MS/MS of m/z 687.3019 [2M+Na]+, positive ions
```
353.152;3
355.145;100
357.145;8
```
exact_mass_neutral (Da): 332.1558. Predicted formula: C18H24N2O2S. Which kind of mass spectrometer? Bruker timsTOF Pro 2. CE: 40 eV. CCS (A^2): 258.5.
